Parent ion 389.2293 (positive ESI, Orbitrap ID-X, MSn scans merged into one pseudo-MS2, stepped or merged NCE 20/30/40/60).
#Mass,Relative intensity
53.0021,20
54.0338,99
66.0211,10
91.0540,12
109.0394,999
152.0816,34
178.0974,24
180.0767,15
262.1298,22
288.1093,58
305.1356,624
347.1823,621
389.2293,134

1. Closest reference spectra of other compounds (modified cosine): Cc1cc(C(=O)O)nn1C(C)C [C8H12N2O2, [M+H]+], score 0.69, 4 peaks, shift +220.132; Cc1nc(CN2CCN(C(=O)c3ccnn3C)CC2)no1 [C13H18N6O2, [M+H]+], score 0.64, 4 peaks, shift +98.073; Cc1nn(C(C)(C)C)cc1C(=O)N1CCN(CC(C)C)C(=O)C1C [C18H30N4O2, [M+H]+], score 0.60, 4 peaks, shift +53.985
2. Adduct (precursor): [M+H]+
3. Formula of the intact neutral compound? C19H28N6O3
4. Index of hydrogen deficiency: 9
5. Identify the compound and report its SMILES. CC(C)n1c(N2CCN(C(=O)c3ccnn3C)CC2)cc(=O)n(C(C)C)c1=O
